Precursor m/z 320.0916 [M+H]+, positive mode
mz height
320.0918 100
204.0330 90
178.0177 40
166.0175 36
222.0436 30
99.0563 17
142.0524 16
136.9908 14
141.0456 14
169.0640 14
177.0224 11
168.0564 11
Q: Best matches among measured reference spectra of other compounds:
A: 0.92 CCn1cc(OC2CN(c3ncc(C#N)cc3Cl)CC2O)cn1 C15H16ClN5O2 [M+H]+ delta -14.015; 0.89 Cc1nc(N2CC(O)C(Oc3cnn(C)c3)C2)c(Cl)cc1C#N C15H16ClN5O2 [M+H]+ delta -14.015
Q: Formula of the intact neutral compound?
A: C14H14ClN5O2
Q: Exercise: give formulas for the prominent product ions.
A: 222.0436 C10H9ClN3O+; 204.0330 C10H7ClN3+; 178.0177 C8H5ClN3+; 166.0175 C7H5ClN3+; 99.0563 C4H7N2O+
Q: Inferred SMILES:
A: C1C(O)C(Oc2cnn(C)c2)CN1c1ncc(C#N)cc1Cl
Q: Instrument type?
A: Bruker timsTOF Pro 2
Q: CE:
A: stepped 20/40/60 eV
Q: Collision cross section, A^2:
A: 179.1
